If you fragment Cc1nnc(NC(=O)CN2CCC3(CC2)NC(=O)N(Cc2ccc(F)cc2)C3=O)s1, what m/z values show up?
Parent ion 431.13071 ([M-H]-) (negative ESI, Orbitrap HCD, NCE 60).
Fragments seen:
(41.01429;2.9) <CHN2->
(41.99829;10.5) <CNO->
(52.01905;10.4) <C3H2N->
(57.97548;36.5)
(72.98647;22.3)
(81.04572;37.4) <C4H5N2->
(94.06619;4.6) <C6H8N->
(109.04082;11.1) <C5H5N2O->
(114.01324;100.0) <C3H4N3S->
(137.07231;2.1) <C7H9N2O->
(150.03651;2.1) <C8H5FNO->
(219.05808;7.9) <C11H8FN2O2->
(232.06576;3.3) <C10H10N5S->
(260.08469;57.9) <C13H11FN3O2->
(288.11633;59.7) <C15H15FN3O2->
(315.12610;2.5) <C16H16FN4O2->
